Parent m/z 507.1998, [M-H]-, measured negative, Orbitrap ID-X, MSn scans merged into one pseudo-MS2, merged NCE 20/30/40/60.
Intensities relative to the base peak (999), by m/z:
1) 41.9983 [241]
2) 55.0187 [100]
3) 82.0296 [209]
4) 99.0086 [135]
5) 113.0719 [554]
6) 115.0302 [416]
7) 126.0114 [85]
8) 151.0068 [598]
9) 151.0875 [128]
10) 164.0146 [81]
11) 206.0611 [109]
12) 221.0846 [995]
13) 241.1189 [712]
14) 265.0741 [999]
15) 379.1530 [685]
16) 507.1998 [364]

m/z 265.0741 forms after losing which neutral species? C11H18N2O4
MolecularFormula: C24H33ClN4O6
rdbe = 10
Based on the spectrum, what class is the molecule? Organic acids and derivatives > Carboxylic acids and derivatives > Amino acids, peptides, and analogues
What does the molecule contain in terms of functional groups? lactone, amide, aniline nitrogen, benzene ring, pyrrolidine, aryl chloride
Deduced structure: CCOC1OC(=O)CC1NC(=O)C1CCCN1C(=O)C(NC(=O)c1ccc(N)c(Cl)c1)C(C)(C)C
Title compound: Belnacasan
